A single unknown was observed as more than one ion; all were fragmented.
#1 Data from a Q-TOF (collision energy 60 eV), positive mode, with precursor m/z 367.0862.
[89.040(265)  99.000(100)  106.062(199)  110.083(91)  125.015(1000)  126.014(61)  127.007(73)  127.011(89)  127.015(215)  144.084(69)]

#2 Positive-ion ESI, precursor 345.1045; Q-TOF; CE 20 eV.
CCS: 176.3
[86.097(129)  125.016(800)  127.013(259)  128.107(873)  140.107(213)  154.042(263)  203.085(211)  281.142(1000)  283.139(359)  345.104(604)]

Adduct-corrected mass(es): 344.0970 from 367.0862 as [M+Na]+; 344.0972 from 345.1045 as [M+H]+.
1. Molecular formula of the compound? C15H21ClN2O3S
2. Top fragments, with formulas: from the [M+H]+ precursor, 203.085 C8H15N2O2S+; 140.107 C8H14NO+; 128.107 C7H14NO+; 125.016 C7H6Cl+; 86.097 C5H12N+
3. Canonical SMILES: O=C(CCNS(=O)(=O)Cc1ccccc1Cl)N1CCCCC1
4. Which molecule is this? 1-(2-chlorophenyl)-N-[3-oxo-3-(piperidin-1-yl)propyl]methanesulfonamide
